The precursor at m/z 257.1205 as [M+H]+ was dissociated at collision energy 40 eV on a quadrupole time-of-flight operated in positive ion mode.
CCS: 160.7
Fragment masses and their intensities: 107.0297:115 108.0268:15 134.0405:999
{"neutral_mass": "256.1124", "formula": "C14H13FN4", "smiles": "N#Cc1ccc(CN2CC(n3cccn3)C2)c(F)c1", "name": "3-fluoro-4-{[3-(1H-pyrazol-1-yl)azetidin-1-yl]methyl}benzonitrile"}
